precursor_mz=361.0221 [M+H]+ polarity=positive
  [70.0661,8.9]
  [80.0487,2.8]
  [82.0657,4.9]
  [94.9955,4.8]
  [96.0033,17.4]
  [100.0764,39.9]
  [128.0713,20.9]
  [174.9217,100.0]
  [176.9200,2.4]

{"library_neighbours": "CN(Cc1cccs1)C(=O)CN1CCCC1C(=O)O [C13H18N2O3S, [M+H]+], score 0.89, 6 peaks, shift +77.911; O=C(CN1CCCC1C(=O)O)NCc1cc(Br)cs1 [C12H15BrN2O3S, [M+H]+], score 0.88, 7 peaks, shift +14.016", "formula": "C13H17BrN2O3S", "groups": "carboxylic acid, amide, tertiary amine, pyrrolidine, thiophene, aryl bromide", "smiles": "CN(Cc1cc(Br)cs1)C(=O)CN1CCCC1C(=O)O", "instrument": "Bruker timsTOF Pro 2", "collision_energy": "60 eV", "ccs": "173.3"}
